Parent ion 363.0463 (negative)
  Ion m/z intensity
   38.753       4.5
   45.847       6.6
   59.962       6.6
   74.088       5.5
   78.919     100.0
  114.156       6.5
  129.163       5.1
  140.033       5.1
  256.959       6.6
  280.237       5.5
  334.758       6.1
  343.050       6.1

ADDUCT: [M-H]-
FORMULA: C15H17BrN4O2
FRAGMENTS: 78.919 Br-
SMILES: CC1Cc2c(C(=O)NCc3ccncc3Br)n[nH]c2C(C)O1
INSTRUMENT: Bruker timsTOF Pro 2
COLLISION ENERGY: 40 eV
CCS: 192.4
